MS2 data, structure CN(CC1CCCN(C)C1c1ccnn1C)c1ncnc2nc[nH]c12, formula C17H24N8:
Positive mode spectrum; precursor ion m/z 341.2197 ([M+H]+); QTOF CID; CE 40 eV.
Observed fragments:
major (> 30 %) at m/z 162.078 [C7H8N5+].
moderate (5–30 %) at m/z 110.097 [C7H12N+]; 135.067.
minor (≤ 5 %) at m/z 119.036 [C5H3N4+]; 121.051 [C5H5N4+].
Collision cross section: 179.5
